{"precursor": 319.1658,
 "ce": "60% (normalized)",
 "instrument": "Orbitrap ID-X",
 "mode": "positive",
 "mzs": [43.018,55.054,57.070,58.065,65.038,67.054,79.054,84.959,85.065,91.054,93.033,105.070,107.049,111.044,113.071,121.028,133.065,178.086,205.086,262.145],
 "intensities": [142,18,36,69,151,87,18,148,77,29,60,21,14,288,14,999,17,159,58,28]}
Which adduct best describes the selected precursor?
[M+H]+
Computed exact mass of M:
318.1580
Formula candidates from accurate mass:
C12H25F3N2O2S (-1.1 ppm), C17H22N2O4 (+1.8 ppm), C15H24F2N2OS (+2.5 ppm), C16H27ClO4 (-4.0 ppm); 17 CHNOPSFCl formulas within 5 ppm
Elemental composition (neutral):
C17H22N2O4
Key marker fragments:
57.070 = butyl cation
Substructures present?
amide, lactam, benzene ring, piperazine
Canonical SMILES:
CN1CCN(C(=O)c2cccc(OCC3CCCO3)c2)CC1=O
